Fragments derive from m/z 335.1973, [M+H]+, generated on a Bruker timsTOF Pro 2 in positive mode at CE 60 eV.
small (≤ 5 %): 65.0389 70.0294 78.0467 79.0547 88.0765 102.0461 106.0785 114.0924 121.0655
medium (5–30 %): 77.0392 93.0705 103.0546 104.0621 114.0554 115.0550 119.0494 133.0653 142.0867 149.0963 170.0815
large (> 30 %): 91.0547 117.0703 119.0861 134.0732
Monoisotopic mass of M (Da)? 334.1893
Label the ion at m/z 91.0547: C7H7+
What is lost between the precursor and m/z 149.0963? C8H14N2O3
Q: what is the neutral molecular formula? C18H26N2O4
Proposed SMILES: COc1ccc(C)cc1C(C)NC(=O)CCC(=O)N1CCOCC1
